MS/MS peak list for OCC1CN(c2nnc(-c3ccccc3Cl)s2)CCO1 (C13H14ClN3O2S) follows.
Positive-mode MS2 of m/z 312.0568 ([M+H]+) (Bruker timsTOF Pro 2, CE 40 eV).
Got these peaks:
<mz_array>74.006 86.006 88.022 101.018 102.035 104.016 126.012 137.004 138.012 153.023 179.037 180.030 194.979 238.021 268.032 312.059</mz_array>
<intensity_array>12 17 6 9 4 6 6 100 19 6 4 6 77 80 14 17</intensity_array>
<annotation>"" "" "" "" "" "" "C4H4N3S+" "" "C5H4N3S+" "" "" "" "C8H4ClN2S+" "C10H9ClN3S+" "C11H11ClN3OS+" "C13H15ClN3O2S+"</annotation>
Collision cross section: 167.4
